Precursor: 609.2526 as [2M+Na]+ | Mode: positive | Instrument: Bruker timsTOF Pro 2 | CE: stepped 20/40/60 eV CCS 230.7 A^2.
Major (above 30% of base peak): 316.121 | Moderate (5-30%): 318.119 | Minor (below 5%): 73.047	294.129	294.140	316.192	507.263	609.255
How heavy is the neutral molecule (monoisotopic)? 293.1310
Write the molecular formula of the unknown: C13H19N5OS
